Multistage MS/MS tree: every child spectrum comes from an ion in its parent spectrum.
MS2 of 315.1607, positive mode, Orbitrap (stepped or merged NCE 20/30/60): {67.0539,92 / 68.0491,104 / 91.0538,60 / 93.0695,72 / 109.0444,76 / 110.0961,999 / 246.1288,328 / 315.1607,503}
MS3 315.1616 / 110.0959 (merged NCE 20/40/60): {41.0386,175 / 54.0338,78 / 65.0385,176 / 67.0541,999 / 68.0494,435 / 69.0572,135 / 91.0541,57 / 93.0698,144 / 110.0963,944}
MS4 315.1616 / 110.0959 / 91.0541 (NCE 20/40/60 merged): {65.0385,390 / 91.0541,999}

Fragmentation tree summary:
C17H20FN4O+, minus C10H8FN3O gives C7H12N+, minus H5N gives C7H7+
ADDUCT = [M+H]+
FORMULA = C17H19FN4O
SMILES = O=C(Cc1ccc(F)cc1)N1C2CCC1CC(n1cncn1)C2
